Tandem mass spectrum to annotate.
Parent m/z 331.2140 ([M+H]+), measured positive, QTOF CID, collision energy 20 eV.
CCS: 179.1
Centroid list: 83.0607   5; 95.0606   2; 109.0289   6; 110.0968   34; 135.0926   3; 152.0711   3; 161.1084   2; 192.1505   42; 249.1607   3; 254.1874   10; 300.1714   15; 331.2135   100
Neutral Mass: 330.2056
Precursor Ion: C18H27N4O2+
Fragments: 300.1714 C17H22N3O2+, 192.1505 C11H18N3+, 110.0968 C7H12N+, 109.0289 C6H5O2+, 83.0607 C4H7N2+
Neutral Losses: CH5N (methylamine) to 300.1714
Formula: C18H26N4O2
Rdbe: 8
Groups: amide, tertiary amine, piperidine, furan, imidazole
Smiles: Cc1occc1C(=O)N(C)CC1CCCN(C)C1c1cncn1C
